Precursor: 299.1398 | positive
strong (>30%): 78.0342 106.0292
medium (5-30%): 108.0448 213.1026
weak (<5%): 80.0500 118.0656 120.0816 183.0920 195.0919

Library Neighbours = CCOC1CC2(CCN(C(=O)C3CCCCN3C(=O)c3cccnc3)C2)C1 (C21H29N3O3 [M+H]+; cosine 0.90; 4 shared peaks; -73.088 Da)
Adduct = [M+H]+
Neutral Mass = 298.1317
Formula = C17H18N2O3
Fragments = 213.1026 C13H13N2O+, 106.0292 C6H4NO+, 78.0342 C5H4N+
Name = methyl 3-[N-(2-methylphenyl)-1-(pyridin-3-yl)formamido]propanoate
Smiles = COC(=O)CCN(C(=O)c1cccnc1)c1ccccc1C
Instrument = Bruker timsTOF Pro 2
Collision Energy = 40 eV
Ccs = 169.3
